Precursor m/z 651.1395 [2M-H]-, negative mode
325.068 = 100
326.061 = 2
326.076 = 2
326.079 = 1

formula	C14H15FN2O4S
instrument	Bruker timsTOF Pro 2
collision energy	20 eV
ccs	240.6
